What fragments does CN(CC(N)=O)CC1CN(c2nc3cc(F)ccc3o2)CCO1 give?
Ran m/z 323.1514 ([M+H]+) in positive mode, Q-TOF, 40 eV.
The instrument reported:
+++ (>30%):
179.062 [C9H8FN2O+],235.088 [C12H12FN2O2+]
++ (5-30%):
84.080 [C5H10N+],127.087 [C6H11N2O+],152.051,191.062 [C10H8FN2O+],233.073 [C12H10FN2O2+],278.129
+ (<5%):
70.065 [C4H8N+],82.066 [C5H8N+],101.072 [C4H9N2O+],111.024,153.048 [C7H6FN2O+],165.046 [C8H6FN2O+],205.078 [C11H10FN2O+]
